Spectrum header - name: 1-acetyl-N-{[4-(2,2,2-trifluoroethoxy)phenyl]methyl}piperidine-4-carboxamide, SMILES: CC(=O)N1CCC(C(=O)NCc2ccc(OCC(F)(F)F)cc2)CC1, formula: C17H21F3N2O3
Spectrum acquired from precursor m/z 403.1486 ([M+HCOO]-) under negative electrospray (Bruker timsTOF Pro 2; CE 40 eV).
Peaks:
120.046:5
126.092:4
231.114:5
273.124:6
298.105:10
315.132:100
357.142:13
Ion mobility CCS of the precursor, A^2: 201.2
